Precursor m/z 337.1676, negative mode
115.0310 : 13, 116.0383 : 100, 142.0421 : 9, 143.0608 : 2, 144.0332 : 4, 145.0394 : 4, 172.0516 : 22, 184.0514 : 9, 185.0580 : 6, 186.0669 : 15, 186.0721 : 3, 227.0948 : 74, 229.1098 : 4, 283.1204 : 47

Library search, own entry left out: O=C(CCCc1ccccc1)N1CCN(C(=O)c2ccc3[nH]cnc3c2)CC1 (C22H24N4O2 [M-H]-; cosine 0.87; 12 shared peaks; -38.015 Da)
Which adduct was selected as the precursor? [M-H]-
Possible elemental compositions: C19H22N4O2 (+1.8 ppm), C9H20F2N10O2 (+3.0 ppm), C15H30O6S (-4.2 ppm), C16H26N4O2S (-8.2 ppm); 38 CHNOPSFCl formulas within 10 ppm
Identify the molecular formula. C19H22N4O2
Determine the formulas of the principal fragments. 283.1204 C15H15N4O2-; 227.0948 C12H11N4O-; 186.0669 C10H8N3O-; 172.0516 C9H6N3O-; 116.0383 C7H4N2-
Q: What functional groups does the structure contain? amide, benzene ring, piperazine, imidazole
Propose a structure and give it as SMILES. O=C(c1ccc2[nH]cnc2c1)N1CCN(C(=O)C2CC=CCC2)CC1
MS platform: Bruker timsTOF Pro 2
Energy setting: 60 eV
Collision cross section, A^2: 192.6
